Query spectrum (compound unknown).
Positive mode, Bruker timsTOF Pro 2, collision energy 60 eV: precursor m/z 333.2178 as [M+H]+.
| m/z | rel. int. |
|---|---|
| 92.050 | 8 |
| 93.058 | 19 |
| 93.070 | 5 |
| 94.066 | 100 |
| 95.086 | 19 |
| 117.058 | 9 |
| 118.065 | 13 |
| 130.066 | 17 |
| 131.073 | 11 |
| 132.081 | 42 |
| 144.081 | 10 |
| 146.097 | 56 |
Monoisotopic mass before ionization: 332.2100. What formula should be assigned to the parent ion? C19H29N2O3+. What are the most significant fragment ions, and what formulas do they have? 146.097 C10H12N+; 132.081 C9H10N+; 95.086 C7H11+; 94.066 C6H8N+; 93.058 C6H7N+. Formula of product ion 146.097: C10H12N+. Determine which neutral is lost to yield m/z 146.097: C9H17NO3. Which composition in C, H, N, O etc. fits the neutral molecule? C19H28N2O3. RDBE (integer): 7. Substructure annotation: amide; alcohol; pyridine; piperidine. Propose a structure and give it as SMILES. c1cnccc1CC1(O)CCN(C(=O)C2CCOC2C(C)C)CC1.
